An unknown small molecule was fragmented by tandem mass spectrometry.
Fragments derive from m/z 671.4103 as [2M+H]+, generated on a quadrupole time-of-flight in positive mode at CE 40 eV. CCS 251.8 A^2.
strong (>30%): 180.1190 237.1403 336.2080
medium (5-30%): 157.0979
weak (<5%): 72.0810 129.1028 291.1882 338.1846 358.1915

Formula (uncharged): C18H26FN3O2
Proposed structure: CC(C)C(N)C(=O)NCC(=O)N(CCc1cccc(F)c1)C1CC1
